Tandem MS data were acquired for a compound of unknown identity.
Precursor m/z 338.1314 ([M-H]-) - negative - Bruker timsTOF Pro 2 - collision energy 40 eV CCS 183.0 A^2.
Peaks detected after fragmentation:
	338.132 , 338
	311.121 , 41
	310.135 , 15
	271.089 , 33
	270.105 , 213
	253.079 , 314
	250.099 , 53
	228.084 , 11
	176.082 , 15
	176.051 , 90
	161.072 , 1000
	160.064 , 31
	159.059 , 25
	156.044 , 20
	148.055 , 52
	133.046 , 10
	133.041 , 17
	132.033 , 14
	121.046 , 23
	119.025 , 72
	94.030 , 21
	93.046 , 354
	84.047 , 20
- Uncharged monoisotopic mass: 339.1383
- Precursor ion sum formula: C19H17FN3O2-
- Which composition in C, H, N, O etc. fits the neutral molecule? C19H18FN3O2
- Rings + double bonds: 12
- What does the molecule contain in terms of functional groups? amide; benzene ring; pyridine; aryl fluoride
- Report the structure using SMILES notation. O=C(Nc1cc(C(=O)N2CCc3c(F)cccc3C2)ccn1)C1CC1
